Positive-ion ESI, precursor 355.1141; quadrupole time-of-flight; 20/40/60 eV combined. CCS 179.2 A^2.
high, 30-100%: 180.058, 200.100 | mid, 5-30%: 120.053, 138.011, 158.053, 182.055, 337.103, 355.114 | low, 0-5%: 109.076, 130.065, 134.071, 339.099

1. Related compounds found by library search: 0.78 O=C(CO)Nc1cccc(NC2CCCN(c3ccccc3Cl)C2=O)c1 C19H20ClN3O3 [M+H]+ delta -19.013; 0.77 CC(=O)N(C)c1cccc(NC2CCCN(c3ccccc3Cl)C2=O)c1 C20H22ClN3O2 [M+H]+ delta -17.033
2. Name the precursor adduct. [M+H]+
3. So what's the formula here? C16H17ClF2N4O
4. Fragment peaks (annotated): 337.103 C16H16ClF2N4+; 200.100 C9H12F2N3+; 180.058 C10H11ClN+; 158.053 C6H6F2N3+; 138.011 C7H5ClN+
5. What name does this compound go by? 1-(2-chlorophenyl)-3-{[1-(2,2-difluoroethyl)-1H-pyrazol-4-yl]amino}piperidin-2-one
6. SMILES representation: O=C1C(Nc2cnn(CC(F)F)c2)CCCN1c1ccccc1Cl
